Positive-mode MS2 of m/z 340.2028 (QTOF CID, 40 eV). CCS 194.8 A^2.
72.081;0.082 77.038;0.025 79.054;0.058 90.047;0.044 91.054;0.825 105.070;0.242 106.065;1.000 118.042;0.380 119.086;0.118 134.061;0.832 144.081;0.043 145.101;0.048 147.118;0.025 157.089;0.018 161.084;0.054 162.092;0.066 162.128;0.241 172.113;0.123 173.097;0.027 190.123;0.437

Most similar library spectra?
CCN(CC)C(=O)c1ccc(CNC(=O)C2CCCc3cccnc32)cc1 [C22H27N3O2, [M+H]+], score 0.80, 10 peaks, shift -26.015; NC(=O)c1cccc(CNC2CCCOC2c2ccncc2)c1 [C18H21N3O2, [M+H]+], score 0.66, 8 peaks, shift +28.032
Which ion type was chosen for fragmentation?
[M+H]+
Formula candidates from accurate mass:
C20H25N3O2 (+2.5 ppm), C10H23F2N9O2 (+3.7 ppm), C17H29ClF3N (+4.3 ppm); 29 CHNOPSFCl formulas within 10 ppm
Formula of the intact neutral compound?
C20H25N3O2
Exercise: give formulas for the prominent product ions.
190.123 C12H16NO+, 134.061 C8H8NO+, 106.065 C7H8N+, 105.070 C8H9+, 91.054 C7H7+
Motif-indicating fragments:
91.054 = benzyl/tropylium
What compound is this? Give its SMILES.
CCC(C)NC(=O)c1ccc(CNC(C(N)=O)c2ccccc2)cc1
